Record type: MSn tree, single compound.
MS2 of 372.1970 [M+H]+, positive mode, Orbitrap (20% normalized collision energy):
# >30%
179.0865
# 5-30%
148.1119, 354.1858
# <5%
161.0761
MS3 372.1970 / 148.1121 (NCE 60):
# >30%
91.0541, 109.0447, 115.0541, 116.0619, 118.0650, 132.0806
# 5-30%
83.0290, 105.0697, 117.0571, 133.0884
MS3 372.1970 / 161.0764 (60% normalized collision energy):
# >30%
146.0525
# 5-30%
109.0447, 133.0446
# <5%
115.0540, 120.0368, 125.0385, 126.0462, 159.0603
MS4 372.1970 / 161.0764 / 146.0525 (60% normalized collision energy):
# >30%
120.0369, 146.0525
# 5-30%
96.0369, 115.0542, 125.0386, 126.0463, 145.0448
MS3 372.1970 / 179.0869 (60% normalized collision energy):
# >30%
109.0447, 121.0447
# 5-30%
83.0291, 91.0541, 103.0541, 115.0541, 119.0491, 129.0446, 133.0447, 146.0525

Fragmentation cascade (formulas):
C22H27FNO3+, minus C12H13FO3 gives C10H14N+
C22H27FNO3+, minus C11H17NO3 gives C11H10F+, minus CH3 gives C10H7F+
C22H27FNO3+, minus C11H15NO2 gives C11H12FO+
Formula	C22H26FNO3
Smiles	Cc1cc(C)cc(C(O)CNC(=O)C2(c3ccc(F)cc3)CCOCC2)c1
